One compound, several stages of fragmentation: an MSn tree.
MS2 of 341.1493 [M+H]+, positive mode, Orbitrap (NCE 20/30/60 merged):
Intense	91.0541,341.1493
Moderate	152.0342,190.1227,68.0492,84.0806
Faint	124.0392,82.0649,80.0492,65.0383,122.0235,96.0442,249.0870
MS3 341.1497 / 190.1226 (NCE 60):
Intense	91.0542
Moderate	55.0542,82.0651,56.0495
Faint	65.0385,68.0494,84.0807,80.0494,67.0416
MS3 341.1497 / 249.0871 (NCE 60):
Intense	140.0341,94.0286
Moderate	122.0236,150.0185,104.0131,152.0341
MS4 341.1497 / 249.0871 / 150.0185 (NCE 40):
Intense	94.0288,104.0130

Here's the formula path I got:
C19H21N2O4+, minus C7H5NO3 gives C12H16NO+
C19H21N2O4+, minus C7H8 gives C12H13N2O4+, minus C5H9NO gives C7H4NO3+
{"formula": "C19H20N2O4", "smiles": "O=C(O)c1cncc(C(=O)N2CCC(COCc3ccccc3)C2)c1"}
